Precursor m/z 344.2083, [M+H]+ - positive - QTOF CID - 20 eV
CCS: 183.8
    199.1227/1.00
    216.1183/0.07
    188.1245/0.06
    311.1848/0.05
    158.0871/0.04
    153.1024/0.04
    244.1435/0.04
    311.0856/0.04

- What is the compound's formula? C18H25N5O2
- formula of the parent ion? C18H26N5O2+
- Ring/double-bond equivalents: 9
- Structural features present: amide, tertiary amine, benzene ring, pyrazole
- SMILES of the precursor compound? Cc1nn(Cc2ccccc2)c(C)c1CNC(=O)CN(C)CC(N)=O
